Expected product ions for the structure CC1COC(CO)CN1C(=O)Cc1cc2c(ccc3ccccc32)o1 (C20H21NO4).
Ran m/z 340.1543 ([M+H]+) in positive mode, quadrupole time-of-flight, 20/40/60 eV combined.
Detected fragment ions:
340.1547;1.000 C20H22NO4+
181.0654;0.955 C13H9O+
132.1023;0.429 C6H14NO2+
153.0700;0.359 C12H9+
152.0624;0.291 C12H8+
209.0596;0.132 C14H9O2+
158.0812;0.109 C7H12NO3+
114.0917;0.057 C6H12NO+
151.0544;0.041 C12H7+
278.1178;0.031 C18H16NO2+
322.1464;0.029 C20H20NO3+
88.0764;0.022 C4H10NO+
Collision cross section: 175.1
